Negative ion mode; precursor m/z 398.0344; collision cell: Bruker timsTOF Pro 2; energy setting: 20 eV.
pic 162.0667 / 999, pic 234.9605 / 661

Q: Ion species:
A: [M-H]-
Q: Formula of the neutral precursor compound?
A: C17H13ClF3N3OS
Q: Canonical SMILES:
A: O=C(NC1CCc2cn[nH]c2C1)c1sc2cc(C(F)(F)F)ccc2c1Cl
